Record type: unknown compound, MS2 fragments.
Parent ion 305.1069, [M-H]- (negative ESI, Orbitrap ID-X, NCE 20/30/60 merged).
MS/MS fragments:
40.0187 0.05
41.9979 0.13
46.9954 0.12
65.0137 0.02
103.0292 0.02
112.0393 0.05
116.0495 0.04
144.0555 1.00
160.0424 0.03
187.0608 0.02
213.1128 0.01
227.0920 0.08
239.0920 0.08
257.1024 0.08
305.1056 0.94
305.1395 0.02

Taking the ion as [M-H]-, the neutral mass is 305.1069 + 1.0073 = 306.1142 Da.
With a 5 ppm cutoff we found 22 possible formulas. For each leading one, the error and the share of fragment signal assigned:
C9H18F4N4OS +1.4 ppm, 23%
C14H18N4O2S -2.8 ppm, 100%
C12H12F2N8 -3.7 ppm, 67%
C14H15FN4O3 +4.4 ppm, 91%
C14H15F5N2 -4.5 ppm, 65%
C14H15FN4O3 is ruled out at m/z 46.9954, a fragment that C14H18N4O2S explains as CH3S-.
Preferred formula C14H18N4O2S -- -2.8 ppm, RDBE 8, strongest fragment support.
Main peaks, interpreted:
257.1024 C13H13N4O2-, loss of methanethiol (CH4S)
239.0920 C13H11N4O-, loss of CH6OS
227.0920 C12H11N4O-, loss of C2H6OS
144.0555 C8H6N3-, loss of C6H11NO2S
112.0393 C5H6NO2-, loss of C9H11N3S
46.9954 CH3S-, loss of C13H14N4O2
41.9979 CNO-, loss of C13H17N3OS; cyanate
Final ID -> CSCCC(CO)NC(=O)c1cc(-c2ccccn2)n[nH]1 | C14H18N4O2S
